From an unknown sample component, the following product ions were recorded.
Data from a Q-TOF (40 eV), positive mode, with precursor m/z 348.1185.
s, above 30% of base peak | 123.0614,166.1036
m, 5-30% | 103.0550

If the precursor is [M+H]+, then M = 348.1185 - 1.0073 = 347.1112 Da.
77 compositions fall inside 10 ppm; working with C17H18FN3O2S (+2.4 ppm; RDBE 10).
Subformula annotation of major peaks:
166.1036 C10H13FN+, loss of C7H6N2O2S
123.0614 C8H8F+, loss of C9H11N3O2S
So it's CN(CCc1ccc(F)cc1)CC1=Nc2ccccc2S(=O)(=O)N1, which fits C17H18FN3O2S.
